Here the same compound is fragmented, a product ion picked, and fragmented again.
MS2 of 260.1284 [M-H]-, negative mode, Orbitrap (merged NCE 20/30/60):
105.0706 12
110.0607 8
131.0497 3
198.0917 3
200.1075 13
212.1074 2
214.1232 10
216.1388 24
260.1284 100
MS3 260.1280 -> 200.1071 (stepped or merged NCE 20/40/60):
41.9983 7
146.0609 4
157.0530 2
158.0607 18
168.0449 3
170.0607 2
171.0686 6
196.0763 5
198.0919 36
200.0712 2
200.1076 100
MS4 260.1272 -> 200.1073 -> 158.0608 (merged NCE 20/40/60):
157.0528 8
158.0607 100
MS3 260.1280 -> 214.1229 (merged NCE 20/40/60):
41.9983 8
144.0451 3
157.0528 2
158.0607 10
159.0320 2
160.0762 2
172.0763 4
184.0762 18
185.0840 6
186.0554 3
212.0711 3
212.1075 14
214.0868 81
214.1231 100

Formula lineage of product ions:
C15H18NO3- -(C2H4O2)-> C13H14NO- -(C3H6)-> C10H8NO-
C15H18NO3- -(CH2O2)-> C14H16NO-
Which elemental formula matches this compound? C15H19NO3. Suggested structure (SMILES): Cc1cccc(C(=O)N2CCCCC2C(=O)O)c1C. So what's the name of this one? 1-(2,3-DIMETHYLBENZOYL)PIPERIDINE-2-CARBOXYLIC ACID.
